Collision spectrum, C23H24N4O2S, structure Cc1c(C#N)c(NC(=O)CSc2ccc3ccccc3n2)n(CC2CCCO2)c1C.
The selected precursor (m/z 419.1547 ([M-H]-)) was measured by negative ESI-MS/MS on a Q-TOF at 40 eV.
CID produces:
Mass  int  assignment
261.1139  100
160.0223  57  C9H6NS-
345.1705  57
134.0722  52  C7H8N3-
260.1063  27
174.0374  21  C10H8NS-
235.0900  7  C12H15N2OS-
182.0979  6
133.0657  6
150.0266  5
128.0515  5  C9H6N-
173.0306  5  C10H7NS-
144.0447  4  C9H6NO-
172.0229  4  C10H6NS-
212.1094  3
CCS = 204.1
